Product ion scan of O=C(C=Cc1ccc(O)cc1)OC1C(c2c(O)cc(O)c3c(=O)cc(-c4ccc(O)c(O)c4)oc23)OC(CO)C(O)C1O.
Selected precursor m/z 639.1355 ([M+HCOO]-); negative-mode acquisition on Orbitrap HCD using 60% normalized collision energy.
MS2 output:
strong (>30%): 327.0500 309.0395
medium (5-30%): 357.0615 299.0550 297.0399 285.0394
